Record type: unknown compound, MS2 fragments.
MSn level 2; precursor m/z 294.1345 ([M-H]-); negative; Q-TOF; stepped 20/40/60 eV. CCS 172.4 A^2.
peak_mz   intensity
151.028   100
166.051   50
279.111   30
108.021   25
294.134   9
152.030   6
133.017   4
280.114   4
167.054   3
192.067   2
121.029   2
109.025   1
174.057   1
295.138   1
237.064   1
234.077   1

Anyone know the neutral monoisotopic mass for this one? 295.1420. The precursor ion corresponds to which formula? C15H20NO5-. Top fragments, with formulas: 279.111 C14H17NO5-; 166.051 C8H8NO3-; 151.028 C7H5NO3-. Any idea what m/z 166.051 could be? C8H8NO3-. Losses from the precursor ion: CH3 (a methyl radical) to 279.111. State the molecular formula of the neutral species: C15H21NO5. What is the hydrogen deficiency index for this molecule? 6. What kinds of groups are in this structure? ester; amide; phenol; methoxy; benzene ring. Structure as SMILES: N(CC(C)C(=O)OC(C)C)C(=O)c1cc(OC)ccc1O.
